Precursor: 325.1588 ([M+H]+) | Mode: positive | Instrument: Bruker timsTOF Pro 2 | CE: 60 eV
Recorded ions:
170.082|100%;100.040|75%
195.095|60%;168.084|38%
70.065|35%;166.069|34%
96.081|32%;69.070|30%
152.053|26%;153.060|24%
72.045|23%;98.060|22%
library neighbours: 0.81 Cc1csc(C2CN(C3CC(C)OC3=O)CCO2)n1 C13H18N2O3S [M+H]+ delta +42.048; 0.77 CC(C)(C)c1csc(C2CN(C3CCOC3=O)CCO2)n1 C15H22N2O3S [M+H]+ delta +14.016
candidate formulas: C16H24N2O3S (+2.3 ppm), C8H20F4N6O3 (-5.5 ppm), C13H22F2N2O5 (+5.7 ppm), C13H28N2O3S2 (-8.1 ppm); 39 CHNOPSFCl formulas within 10 ppm
formula: C16H24N2O3S
fragments: 195.095 C10H15N2S+, 170.082 C8H12NO3+, 100.040 C4H6NO2+
smiles: CC1CC(N2CCOC(c3nc(C(C)(C)C)cs3)C2)C(=O)O1
name: 3-[2-(4-tert-butyl-1,3-thiazol-2-yl)morpholin-4-yl]-5-methyloxolan-2-one
